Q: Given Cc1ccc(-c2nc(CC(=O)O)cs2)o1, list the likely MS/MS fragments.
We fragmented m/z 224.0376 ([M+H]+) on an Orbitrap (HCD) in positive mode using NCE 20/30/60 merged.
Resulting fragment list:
mzs = [44.979,62.018,70.995,108.044,178.032,224.038]
intensities = [14,2,44,9,100,18]
assignment = ["","","","","C9H8NOS+","C10H10NO3S+"]
